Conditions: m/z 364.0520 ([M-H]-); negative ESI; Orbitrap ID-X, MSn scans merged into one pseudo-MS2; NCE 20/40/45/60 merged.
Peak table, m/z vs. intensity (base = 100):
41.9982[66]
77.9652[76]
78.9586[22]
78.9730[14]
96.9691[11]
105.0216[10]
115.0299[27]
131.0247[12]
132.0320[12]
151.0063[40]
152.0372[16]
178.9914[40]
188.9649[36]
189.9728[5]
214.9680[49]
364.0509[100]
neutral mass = 365.0601
diagnostic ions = 41.9982 = cyanate
formula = C16H16ClN3O3S
groups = amide; aniline nitrogen; sulfonamide; benzene ring; aryl chloride
smiles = CC1Cc2ccccc2N1NC(=O)c1ccc(Cl)c(S(N)(=O)=O)c1
name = Indapamide
